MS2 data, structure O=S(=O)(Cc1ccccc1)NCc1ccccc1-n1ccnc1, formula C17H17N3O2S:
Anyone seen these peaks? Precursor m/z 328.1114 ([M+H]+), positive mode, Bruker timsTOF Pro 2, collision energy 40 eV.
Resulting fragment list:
strong (>30%): 91.054 172.087
medium (5-30%): 130.066 155.061 157.077 169.077 170.073
Collision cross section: 172.0
